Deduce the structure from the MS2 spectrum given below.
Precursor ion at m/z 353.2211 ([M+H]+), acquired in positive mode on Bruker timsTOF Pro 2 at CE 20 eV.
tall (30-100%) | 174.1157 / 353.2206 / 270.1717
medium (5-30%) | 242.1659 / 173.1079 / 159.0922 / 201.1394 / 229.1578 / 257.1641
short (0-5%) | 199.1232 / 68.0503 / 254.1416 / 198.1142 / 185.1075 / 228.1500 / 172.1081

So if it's [M+H]+, the molecule itself is 353.2211 - 1.0073 = 352.2138 Da.
Neutral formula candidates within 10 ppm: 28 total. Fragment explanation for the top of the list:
C15H25FN8O +0.8 ppm, 78%
C18H24N8 +4.1 ppm, 97%
C15H28N8S -5.5 ppm, 75%
C17H28N4O4 +7.9 ppm, 83%
Highest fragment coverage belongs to C18H24N8, which deviates by +4.1 ppm and has RDBE 11.
Reading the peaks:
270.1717 C15H20N5+, loss of C3H5N3
257.1641 C14H19N5+, loss of C4H6N3
174.1157 C11H14N2+, loss of C7H11N6
173.1079 C11H13N2+, loss of C7H12N6
159.0922 C10H11N2+, loss of C8H14N6
Conclusion: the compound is CC1CN(Cc2cnnn2C)c2ccccc2N(Cc2cnnn2C)C1, formula C18H24N8.
